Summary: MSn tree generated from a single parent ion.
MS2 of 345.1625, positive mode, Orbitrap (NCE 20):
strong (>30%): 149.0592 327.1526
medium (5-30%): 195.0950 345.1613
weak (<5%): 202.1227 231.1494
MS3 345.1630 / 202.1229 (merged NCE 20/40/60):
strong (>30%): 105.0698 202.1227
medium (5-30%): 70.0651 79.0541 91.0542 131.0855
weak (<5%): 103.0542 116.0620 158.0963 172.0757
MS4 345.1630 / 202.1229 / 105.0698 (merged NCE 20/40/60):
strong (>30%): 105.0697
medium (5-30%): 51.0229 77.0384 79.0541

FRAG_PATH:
C19H25N2O2S+, minus C6H9NOS gives C13H16NO+, minus C5H7NO gives C8H9+
adduct: [M+H]+
formula: C19H24N2O2S
smiles: Cc1cccc(CC(=O)N2CCN(CC(O)c3cccs3)CC2)c1
